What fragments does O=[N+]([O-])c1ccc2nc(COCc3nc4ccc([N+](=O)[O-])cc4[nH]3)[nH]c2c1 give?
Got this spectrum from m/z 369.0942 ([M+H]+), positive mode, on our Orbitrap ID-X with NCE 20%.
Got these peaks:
intense [above 30% of base peak]	178.0612 [C8H8N3O2+], 192.0404 [C8H6N3O3+]
moderate [5-30%]	176.0456 [C8H6N3O2+], 194.0561 [C8H8N3O3+], 369.0941 [C16H13N6O5+]
